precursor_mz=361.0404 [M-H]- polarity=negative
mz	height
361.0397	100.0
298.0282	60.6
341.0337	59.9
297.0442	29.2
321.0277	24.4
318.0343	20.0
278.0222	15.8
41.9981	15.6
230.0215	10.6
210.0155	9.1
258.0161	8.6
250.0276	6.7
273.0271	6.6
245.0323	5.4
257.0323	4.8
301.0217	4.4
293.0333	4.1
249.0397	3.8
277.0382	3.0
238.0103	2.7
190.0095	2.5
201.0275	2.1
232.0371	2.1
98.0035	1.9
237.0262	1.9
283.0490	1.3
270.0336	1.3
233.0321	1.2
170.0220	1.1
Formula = C15H8F6N2O2
Diagnostic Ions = 41.9981 = cyanate
Class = Benzimidazoles / Phenylbenzimidazoles
Smiles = O=c1[nH]c2cc(C(F)(F)F)ccc2n1-c1cc(C(F)(F)F)ccc1O
Instrument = Orbitrap ID-X, MSn scans merged into one pseudo-MS2
Collision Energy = NCE 20/40/45/60 merged
